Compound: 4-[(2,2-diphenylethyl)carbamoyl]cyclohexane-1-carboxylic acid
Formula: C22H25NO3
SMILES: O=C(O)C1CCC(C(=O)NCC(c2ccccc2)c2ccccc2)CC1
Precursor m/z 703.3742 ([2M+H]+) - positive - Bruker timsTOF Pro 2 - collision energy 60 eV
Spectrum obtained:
81.0721/18.2 C6H9+,109.0664/6.5 C7H9O+,120.0833/5.3 C8H10N+,127.0777/15.9 C7H11O2+,181.1023/100.0 C14H13+,198.1284/21.1 C14H16N+,274.1436/3.2 C16H20NO3+,352.1845/9.8
CCS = 282.8
